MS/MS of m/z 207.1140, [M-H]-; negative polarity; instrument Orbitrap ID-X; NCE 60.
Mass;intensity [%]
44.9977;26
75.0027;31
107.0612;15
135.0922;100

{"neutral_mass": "208.1212", "formula": "C11H16N2O2", "smiles": "CC(C)c1nc2c([nH]1)CC(C(=O)O)CC2"}
